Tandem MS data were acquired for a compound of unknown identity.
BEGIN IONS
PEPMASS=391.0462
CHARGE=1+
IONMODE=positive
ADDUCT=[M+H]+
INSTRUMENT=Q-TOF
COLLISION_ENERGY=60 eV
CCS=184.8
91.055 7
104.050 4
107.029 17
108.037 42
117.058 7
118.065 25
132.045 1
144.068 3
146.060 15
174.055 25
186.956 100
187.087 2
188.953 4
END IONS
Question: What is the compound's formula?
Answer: C18H16BrFN2O2
Question: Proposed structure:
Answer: CN(Cc1cc(Br)ccc1F)C(=O)c1ccc2c(c1)CCC(=O)N2
